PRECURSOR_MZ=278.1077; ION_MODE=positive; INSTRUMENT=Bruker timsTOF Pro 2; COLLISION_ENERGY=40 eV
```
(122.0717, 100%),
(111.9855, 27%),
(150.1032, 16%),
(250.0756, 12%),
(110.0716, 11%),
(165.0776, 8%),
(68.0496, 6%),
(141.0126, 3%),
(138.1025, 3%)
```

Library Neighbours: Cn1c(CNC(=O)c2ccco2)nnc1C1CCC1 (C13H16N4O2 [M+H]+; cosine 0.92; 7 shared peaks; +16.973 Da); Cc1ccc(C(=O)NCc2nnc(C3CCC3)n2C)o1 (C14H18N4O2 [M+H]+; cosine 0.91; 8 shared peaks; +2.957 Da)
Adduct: [M+H]+
Candidate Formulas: C12H15N5OS (+2.5 ppm), C10H17FN3O3P (+4.6 ppm), C14H16ClN3O (+8.1 ppm), C6H15ClF3N7 (-9.1 ppm); 25 CHNOPSFCl formulas within 10 ppm
Formula: C12H15N5OS
Fragments: 250.0756 C10H12N5OS+; 150.1032 C8H12N3+; 122.0717 C6H8N3+; 111.9855 C4H2NOS+; 110.0716 C5H8N3+
Neutral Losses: C2H4 (ethylene) to 250.0756
Smiles: Cn1c(CNC(=O)c2cscn2)nnc1C1CCC1
